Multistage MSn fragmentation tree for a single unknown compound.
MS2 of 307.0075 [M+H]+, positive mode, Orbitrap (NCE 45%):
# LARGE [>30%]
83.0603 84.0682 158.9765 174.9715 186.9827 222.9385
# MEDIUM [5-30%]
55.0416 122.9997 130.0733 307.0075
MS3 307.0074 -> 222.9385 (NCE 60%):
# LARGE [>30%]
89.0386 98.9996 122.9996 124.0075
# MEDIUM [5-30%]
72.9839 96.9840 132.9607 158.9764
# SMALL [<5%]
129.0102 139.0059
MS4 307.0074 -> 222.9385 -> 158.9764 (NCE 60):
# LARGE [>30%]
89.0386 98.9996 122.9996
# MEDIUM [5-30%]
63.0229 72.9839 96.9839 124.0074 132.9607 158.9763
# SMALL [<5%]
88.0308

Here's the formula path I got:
C11H13Cl2N2O2S+ -(C4H8N2)-> C7H5Cl2O2S+ -(O2S)-> C7H5Cl2+
formula: C11H12Cl2N2O2S
smiles: O=S(=O)(c1cc(C)c(Cl)cc1Cl)N1CCN=C1C
